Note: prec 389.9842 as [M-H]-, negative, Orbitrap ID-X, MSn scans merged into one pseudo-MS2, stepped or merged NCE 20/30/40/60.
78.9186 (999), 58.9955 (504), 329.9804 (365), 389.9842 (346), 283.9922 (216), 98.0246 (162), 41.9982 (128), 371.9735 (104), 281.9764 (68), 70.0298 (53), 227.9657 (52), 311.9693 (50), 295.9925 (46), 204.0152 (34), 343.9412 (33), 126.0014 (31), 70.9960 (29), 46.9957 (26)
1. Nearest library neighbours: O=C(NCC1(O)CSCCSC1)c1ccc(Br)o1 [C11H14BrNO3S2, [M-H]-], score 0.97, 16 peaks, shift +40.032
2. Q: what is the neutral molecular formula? C14H18BrNO3S2
3. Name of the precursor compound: 2-Bromo-N-[(6-hydroxy-1,4-dithiepan-6-yl)methyl]-5-methoxybenzamide
4. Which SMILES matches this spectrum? COc1ccc(Br)c(C(=O)NCC2(O)CSCCSC2)c1
